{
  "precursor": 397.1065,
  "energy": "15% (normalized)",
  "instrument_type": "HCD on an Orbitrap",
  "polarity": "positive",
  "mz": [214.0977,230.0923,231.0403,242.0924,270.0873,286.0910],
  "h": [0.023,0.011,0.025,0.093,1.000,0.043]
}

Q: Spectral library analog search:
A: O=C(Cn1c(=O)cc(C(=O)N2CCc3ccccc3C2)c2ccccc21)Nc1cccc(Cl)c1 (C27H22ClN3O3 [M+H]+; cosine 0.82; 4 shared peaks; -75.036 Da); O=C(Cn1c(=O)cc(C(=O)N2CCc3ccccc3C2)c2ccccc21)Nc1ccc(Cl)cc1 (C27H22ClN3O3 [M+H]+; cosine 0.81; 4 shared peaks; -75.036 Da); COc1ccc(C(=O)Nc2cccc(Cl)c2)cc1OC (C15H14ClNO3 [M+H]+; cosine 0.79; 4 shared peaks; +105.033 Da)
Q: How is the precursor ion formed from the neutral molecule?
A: [M+H]+
Q: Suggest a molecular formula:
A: C20H17ClN4O3
Q: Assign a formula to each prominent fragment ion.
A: 270.0873 C14H12N3O3+, 242.0924 C13H12N3O2+
Q: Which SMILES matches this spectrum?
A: O=C(Cn1c(=O)cnc2cc(C(=O)NC3CC3)ccc21)Nc1ccc(Cl)cc1
